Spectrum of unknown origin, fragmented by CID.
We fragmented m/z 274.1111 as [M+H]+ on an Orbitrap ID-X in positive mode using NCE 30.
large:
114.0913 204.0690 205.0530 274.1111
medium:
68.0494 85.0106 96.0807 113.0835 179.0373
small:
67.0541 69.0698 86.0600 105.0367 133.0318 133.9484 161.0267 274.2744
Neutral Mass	273.1035
Precursor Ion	C12H20NO4S+
Formula	C12H19NO4S
Rdbe	4
Groups	amide, morpholine
Smiles	O=C(C1CCCCS1(=O)=O)N1CCOCC12CC2
